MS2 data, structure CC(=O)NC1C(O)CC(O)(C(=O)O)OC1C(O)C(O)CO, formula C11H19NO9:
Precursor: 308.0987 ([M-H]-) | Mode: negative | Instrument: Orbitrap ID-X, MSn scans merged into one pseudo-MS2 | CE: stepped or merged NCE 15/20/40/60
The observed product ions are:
  {87.008, 1.00} = C3H3O3-
  {98.061, 0.90} = C5H8NO-
  {308.098, 0.26} = C11H18NO9-
  {170.045, 0.26} = C7H8NO4-
  {41.003, 0.09} = C2HO-
  {119.034, 0.08} = C4H7O4-
  {59.014, 0.08} = C2H3O2-
  {55.019, 0.07} = C3H3O-
  {71.050, 0.07} = C4H7O-
  {290.087, 0.03} = C11H16NO8-
  {101.024, 0.03} = C4H5O3-
  {54.035, 0.02} = C3H4N-
